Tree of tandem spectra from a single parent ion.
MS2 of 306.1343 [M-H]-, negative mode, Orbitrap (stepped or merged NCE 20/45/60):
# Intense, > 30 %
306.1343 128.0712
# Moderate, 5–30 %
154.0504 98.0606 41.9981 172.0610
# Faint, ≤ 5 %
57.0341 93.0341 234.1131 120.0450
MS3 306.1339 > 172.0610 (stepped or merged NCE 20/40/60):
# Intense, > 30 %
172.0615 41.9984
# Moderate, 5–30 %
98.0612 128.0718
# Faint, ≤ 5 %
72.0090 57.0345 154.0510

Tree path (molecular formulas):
C16H20NO5- -(C9H10O)-> C7H10NO4-
Question: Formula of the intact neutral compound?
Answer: C16H21NO5
Question: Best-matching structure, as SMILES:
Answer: c1ccc(CNC(=O)C2CC(C)C(C(=O)O)O2)c(OCC)c1
